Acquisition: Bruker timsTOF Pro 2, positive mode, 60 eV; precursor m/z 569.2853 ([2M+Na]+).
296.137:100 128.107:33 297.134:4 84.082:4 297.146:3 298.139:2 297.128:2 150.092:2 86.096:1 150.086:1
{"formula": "C15H19N3O2", "groups": "tertiary amine, benzene ring", "smiles": "CN(Cc1nnc(-c2ccccc2)o1)CC1CCCO1"}
